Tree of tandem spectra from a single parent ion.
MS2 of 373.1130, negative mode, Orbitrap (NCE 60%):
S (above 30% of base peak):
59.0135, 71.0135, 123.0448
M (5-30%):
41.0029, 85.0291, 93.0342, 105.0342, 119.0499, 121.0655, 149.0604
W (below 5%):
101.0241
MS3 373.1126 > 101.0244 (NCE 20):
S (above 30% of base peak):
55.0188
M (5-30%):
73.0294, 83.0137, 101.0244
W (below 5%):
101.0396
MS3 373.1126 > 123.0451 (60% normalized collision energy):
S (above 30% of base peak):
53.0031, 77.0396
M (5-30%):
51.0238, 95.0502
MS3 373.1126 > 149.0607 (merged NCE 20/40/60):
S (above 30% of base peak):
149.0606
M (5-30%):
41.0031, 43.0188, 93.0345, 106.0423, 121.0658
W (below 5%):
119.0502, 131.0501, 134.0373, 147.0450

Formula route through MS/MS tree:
C16H21O10- -(C12H16O7)-> C4H5O3-
C16H21O10- -(C9H14O8)-> C7H7O2-
C16H21O10- -(C7H12O8)-> C9H9O2-
Adduct: [M-H]-
Formula: C16H22O10
Smiles: O=C(O)C1=COC(OC2OC(CO)C(O)C(O)C2O)C2C(CO)=CCC12
Name: Geniposidic acid
Reported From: Eucommia ulmoides, Gardenia jasminoides, Galium mollugo and 46 more
